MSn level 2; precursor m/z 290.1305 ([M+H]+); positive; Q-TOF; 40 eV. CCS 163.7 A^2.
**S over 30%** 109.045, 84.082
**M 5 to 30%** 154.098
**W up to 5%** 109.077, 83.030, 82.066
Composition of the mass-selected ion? C15H17FN3O2+. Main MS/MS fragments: 109.045 C7H6F+; 84.082 C5H10N+. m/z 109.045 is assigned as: C7H6F+. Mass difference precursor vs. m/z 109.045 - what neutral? C8H11N3O2. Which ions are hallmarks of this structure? 109.045 = fluorobenzyl, 84.082 = tetrahydropyridinium (piperidine type). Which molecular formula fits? C15H16FN3O2. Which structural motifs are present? amide, benzene ring, piperidine, aryl fluoride. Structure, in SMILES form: O=C(Cc1cccc(F)c1)N1CCCCC1c1ncon1. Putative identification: 2-(3-fluorophenyl)-1-[2-(1,2,4-oxadiazol-3-yl)piperidin-1-yl]ethan-1-one.
